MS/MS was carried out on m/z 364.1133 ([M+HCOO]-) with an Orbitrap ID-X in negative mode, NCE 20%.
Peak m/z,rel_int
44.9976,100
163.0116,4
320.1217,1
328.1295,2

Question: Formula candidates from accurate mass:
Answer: C14H20F2NO3P (+0.7 ppm), C16H18FN3OS (-1.1 ppm), C13H16F3N3O3 (+2.3 ppm), C11H18F5N3S (+2.9 ppm), C8H17ClF3N7O (+4.9 ppm); 23 CHNOPSFCl formulas within 5 ppm
Question: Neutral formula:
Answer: C13H16F3N3O3
Question: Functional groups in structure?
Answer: amide, trifluoromethyl
Question: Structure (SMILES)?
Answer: O=C(NCCn1nc(C(F)(F)F)ccc1=O)C1CCOCC1
